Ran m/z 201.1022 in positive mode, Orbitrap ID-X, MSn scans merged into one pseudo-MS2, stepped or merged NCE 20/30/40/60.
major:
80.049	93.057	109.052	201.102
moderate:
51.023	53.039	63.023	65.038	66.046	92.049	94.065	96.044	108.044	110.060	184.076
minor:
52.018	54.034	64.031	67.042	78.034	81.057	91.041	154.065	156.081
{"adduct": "[M+H]+", "formula": "C12H12N2O", "precursor_ion": "C12H13N2O+", "smiles": "Oc1ccccc1NCc1ccccn1"}
